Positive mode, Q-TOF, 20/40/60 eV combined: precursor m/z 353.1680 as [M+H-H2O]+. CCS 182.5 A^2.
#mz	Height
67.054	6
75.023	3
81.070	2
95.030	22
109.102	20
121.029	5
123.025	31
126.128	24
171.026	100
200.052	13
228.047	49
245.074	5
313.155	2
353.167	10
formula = C18H24F2N2O4
smiles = O=C(CNC(=O)c1ccccc1OC(F)F)NCC1(O)CCCCCC1
